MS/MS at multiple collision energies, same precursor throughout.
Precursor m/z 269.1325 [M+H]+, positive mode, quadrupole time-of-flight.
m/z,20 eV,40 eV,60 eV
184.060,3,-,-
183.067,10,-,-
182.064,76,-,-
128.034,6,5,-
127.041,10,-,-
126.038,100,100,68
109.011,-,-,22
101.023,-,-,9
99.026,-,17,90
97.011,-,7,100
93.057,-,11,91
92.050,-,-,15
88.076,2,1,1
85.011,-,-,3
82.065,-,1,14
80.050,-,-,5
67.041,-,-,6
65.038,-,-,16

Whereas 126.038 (C6H8NS+) is the most intense fragment under gentle conditions, 97.011 (C5H5S+) prevails under harsh ones.
Q: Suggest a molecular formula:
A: C13H20N2O2S
Q: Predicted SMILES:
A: CCC(=O)NCC(c1cccs1)N1CCOCC1
Q: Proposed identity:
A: N-[2-(morpholin-4-yl)-2-(thiophen-2-yl)ethyl]propanamide
